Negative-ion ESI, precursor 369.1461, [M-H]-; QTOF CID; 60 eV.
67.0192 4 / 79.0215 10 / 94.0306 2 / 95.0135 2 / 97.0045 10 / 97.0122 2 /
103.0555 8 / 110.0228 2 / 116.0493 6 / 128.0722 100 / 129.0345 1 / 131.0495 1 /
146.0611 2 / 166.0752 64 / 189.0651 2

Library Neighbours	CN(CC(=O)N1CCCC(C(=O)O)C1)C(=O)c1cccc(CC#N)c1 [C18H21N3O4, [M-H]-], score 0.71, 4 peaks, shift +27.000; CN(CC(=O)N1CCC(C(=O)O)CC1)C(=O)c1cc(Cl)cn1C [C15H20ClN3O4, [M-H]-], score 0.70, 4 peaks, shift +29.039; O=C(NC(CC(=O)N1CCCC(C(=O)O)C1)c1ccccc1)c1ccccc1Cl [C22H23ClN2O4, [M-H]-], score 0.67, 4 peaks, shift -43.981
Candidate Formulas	C20H22N2O5 (+1.4 ppm), C15H23ClF4N4 (-3.7 ppm), C11H27N6O4PS (-5.0 ppm), C17H26N2O5S (-7.7 ppm), C16H24FN4O3P (-9.8 ppm); 91 CHNOPSFCl formulas within 10 ppm
Formula	C20H22N2O5
Smiles	O=C(NC(Cc1ccccc1)C(=O)N1CCCC(C(=O)O)C1)c1ccco1
